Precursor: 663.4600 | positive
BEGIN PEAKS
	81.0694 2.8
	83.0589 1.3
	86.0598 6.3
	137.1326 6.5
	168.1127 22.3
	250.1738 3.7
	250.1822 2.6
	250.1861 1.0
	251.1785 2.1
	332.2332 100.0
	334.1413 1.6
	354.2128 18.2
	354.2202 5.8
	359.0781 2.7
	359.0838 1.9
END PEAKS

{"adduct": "[2M+H]+", "formula": "C19H29N3O2", "fragments": "332.2332 C19H30N3O2+; 168.1127 C8H14N3O+; 137.1326 C10H17+; 86.0598 C4H8NO+", "smiles": "Cn1cc(C2CN(C(=O)C3CCC4CCCCC4C3)CCO2)cn1", "instrument": "Bruker timsTOF Pro 2", "collision_energy": "stepped 20/40/60 eV", "ccs": "265.5"}
